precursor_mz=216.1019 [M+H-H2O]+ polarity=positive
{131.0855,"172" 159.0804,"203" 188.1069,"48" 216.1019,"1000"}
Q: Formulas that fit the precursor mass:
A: C13H15NO3 (0.0 ppm), C11H17F2NS (+0.9 ppm), C10H16FNO4 (-4.9 ppm); 6 CHNOPSFCl formulas within 5 ppm
Q: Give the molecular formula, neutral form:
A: C13H15NO3
Q: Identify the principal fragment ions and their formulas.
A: 188.1069 C12H14NO+, 159.0804 C11H11O+, 131.0855 C10H11+
Q: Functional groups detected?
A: carboxylic acid, lactam, benzene ring
Q: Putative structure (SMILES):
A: c1ccccc1CC1(C(=O)O)CCN(C)C1=O
Q: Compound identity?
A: 3-benzyl-1-methyl-2-oxopyrrolidine-3-carboxylic acid
Q: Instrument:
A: Orbitrap ID-X
Q: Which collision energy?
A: 20% (normalized)
